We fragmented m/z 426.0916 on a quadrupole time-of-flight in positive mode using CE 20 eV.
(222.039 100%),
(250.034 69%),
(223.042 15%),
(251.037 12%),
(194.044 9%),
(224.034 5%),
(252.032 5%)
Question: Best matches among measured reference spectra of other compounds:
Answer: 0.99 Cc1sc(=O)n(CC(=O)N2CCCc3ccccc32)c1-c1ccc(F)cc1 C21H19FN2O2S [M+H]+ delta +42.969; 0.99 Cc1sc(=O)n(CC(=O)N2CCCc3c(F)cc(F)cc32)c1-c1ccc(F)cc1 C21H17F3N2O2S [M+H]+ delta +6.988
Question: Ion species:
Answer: [M+H]+
Question: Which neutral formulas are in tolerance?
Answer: C21H16FN3O4S (-0.5 ppm), C10H16ClF4N7O5 (+1.3 ppm), C21H13F6NO2 (-1.7 ppm); 246 CHNOPSFCl formulas within 10 ppm
Question: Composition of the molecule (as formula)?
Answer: C21H16FN3O4S
Question: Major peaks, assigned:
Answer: 250.034 C12H9FNO2S+; 222.039 C11H9FNOS+
Question: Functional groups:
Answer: amide; imide; benzene ring; thiazole; aryl fluoride
Question: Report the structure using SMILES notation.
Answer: Cc1sc(=O)n(CC(=O)Nc2ccc3c(c2)C(=O)N(C)C3=O)c1-c1ccc(F)cc1
